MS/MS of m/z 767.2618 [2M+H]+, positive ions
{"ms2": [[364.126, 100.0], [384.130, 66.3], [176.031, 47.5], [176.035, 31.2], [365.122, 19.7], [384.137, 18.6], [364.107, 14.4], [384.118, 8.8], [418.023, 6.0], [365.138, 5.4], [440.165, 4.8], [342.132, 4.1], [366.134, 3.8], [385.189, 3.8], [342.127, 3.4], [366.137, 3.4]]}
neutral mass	383.1257
formula	C18H17F4N3O2
fragments	364.107 C18H14F4N3O+; 176.031 C7H5F3NO+
name	N-[1-(2-fluorophenyl)-2-oxopyrrolidin-3-yl]-N,1-dimethyl-4-(trifluoromethyl)-1H-pyrrole-3-carboxamide
smiles	CN(C(=O)c1cn(C)cc1C(F)(F)F)C1CCN(c2ccccc2F)C1=O
instrument	Bruker timsTOF Pro 2
collision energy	40 eV
ccs	251.0
